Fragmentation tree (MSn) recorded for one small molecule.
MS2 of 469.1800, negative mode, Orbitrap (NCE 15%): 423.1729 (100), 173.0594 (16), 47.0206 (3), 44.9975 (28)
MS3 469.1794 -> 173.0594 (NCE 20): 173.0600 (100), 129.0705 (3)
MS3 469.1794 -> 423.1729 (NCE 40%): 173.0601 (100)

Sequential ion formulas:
C25H29N2O5S- -(CH2O2)-> C24H27N2O3S-
Determine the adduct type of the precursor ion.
[M+HCOO]-
Which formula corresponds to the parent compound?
C24H28N2O3S
Identify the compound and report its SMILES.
Cc1cc(C)c2c(=O)cc(C(=O)NCC(c3cccs3)N3CCCCCC3)oc2c1
